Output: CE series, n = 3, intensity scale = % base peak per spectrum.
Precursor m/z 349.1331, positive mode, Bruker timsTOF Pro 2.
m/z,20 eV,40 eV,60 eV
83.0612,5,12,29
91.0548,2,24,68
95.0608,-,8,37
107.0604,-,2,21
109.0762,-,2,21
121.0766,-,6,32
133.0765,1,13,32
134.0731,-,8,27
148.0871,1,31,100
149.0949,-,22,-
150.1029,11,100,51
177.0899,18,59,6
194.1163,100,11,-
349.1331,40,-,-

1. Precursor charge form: [M+H]+
2. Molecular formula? C16H20N4O3S
3. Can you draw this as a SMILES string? Cc1cccc(S(=O)(=O)NC2CCC(=O)NC2c2ccnn2C)c1
4. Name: 3-methyl-N-[(2R,3R)-2-(1-methyl-1H-pyrazol-5-yl)-6-oxopiperidin-3-yl]benzene-1-sulfonamide
